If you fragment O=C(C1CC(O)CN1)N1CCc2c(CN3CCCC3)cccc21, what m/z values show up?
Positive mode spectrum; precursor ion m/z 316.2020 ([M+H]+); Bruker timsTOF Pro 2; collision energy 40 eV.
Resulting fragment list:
{"ions": {"68.050": 8, "86.061": 76, "105.071": 4, "115.054": 2, "117.058": 4, "130.065": 3, "132.081": 100, "134.097": 8, "160.077": 24, "182.097": 2, "199.124": 7, "203.155": 16, "217.135": 3, "245.128": 6}}
